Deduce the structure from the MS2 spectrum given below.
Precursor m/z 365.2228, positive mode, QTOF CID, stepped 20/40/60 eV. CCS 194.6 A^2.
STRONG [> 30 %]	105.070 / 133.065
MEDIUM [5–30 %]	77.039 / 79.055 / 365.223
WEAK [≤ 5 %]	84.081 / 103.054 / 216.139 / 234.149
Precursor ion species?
[M+H]+
Which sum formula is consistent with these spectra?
C23H28N2O2
Report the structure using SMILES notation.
Cc1cccc(C(=O)NC2(C)CCN(C(=O)c3cccc(C)c3C)C2)c1C
